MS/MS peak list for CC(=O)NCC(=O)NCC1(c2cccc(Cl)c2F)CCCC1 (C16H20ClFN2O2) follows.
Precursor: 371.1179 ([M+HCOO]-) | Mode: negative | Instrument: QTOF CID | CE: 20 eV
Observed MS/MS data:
98.0244 70
206.0740 100
305.1059 20
325.1119 74
Collision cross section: 179.5
